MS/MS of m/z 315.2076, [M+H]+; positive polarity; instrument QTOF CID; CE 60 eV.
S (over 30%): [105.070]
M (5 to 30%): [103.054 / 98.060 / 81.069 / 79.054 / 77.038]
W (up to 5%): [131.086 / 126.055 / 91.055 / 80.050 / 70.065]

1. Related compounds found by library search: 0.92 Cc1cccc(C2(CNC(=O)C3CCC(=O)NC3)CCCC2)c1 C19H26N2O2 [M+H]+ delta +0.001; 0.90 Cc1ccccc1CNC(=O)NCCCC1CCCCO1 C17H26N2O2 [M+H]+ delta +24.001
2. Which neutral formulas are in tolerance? C14H29F3N2S (-0.1 ppm), C19H26N2O2 (+2.8 ppm), C18H31ClO2 (-3.0 ppm), C14H26F4N2O (+7.0 ppm); 19 CHNOPSFCl formulas within 10 ppm
3. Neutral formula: C19H26N2O2
4. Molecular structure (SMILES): Cc1cccc(C2(CNC(=O)C3CCNC(=O)C3)CCCC2)c1
5. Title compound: N-{[1-(3-methylphenyl)cyclopentyl]methyl}-2-oxopiperidine-4-carboxamide
